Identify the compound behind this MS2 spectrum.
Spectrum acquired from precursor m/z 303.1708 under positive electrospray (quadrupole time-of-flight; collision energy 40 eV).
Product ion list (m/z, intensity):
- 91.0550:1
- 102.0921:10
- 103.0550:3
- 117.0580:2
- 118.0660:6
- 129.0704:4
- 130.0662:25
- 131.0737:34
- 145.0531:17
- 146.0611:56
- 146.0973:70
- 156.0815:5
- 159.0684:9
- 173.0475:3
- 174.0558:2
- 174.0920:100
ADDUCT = [M+H]+
NEUTRAL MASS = 302.1630
PRECURSOR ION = C17H23N2O3+
FRAGMENTS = 174.0920 C11H12NO+; 146.0973 C10H12N+; 146.0611 C9H8NO+; 131.0737 C9H9N+; 130.0662 C9H8N+
DIAGNOSTIC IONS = 130.0662 = indolylmethyl (quinolinium)
FORMULA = C17H22N2O3
RDBE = 8
GROUPS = amide, benzene ring, indole
SMILES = CCOc1cccc2[nH]cc(CC(=O)N3CC(OCC)C3)c12
